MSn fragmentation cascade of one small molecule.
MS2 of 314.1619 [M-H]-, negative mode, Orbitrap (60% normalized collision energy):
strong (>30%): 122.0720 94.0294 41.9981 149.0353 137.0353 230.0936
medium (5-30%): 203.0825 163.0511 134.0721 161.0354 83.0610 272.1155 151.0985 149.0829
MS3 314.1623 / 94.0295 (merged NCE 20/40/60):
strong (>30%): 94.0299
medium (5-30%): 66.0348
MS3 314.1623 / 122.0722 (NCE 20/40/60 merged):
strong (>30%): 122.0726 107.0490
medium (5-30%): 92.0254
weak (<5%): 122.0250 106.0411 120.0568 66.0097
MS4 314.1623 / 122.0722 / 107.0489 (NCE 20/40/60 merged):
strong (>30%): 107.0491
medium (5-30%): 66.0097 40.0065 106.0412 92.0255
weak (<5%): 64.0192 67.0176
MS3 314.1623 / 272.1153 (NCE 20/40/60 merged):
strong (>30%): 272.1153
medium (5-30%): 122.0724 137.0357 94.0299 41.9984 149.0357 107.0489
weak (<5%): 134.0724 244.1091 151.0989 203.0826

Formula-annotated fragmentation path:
C16H20N5O2-, minus C11H16N4O gives C5H4NO-
C16H20N5O2-, minus C10H12N2O2 gives C6H8N3-, minus CH3 gives C5H5N3-
C16H20N5O2-, minus C3H6 gives C13H14N5O2-
Formula	C16H21N5O2
Smiles	CC(C)n1cnnc1C1CCN(C(=O)c2cncc(O)c2)CC1
